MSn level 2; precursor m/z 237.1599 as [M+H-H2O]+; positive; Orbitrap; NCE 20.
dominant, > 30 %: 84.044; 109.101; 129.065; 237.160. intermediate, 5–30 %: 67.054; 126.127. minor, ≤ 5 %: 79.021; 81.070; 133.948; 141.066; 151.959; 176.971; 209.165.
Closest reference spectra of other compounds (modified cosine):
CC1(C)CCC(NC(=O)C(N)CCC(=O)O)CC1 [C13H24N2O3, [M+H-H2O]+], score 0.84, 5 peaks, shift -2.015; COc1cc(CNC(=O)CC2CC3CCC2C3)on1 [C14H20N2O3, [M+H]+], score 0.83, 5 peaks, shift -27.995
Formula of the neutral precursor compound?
C13H22N2O3
Formula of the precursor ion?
C13H21N2O2+
What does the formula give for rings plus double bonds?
4
SMILES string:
CC1CCCC(O)(CNC(=O)C2CCC(=O)N2)C1
